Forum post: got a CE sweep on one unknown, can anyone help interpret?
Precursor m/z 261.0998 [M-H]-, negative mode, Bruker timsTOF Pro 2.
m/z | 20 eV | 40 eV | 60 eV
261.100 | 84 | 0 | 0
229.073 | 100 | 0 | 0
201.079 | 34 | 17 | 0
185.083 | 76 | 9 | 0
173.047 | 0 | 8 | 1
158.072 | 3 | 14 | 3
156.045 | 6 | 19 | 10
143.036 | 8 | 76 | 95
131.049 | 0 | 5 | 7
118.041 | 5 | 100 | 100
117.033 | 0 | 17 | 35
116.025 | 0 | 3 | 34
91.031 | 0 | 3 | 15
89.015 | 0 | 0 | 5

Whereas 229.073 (C11H9N4O2-) is the most intense fragment under gentle conditions, 118.041 (C6H4N3-) prevails under harsh ones.
FORMULA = C12H14N4O3
SMILES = c1cnc2[nH]cnc2c1C(=O)NC(CC)C(=O)OC
